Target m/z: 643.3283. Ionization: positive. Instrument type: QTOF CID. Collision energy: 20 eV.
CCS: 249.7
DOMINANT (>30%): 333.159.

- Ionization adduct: [2M+Na]+
- What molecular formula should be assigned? C16H23FN2O3
- What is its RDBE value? 6
